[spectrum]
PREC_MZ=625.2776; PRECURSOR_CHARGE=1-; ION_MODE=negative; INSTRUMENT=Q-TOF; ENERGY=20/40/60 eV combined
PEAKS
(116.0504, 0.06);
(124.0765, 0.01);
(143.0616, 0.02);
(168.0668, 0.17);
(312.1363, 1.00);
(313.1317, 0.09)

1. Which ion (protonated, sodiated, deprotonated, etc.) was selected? [2M-H]-
2. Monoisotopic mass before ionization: 313.1426
3. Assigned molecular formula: C17H19N3O3
4. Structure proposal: O=C(NC1CCC(C(=O)O)CC1)c1ccnn1-c1ccccc1
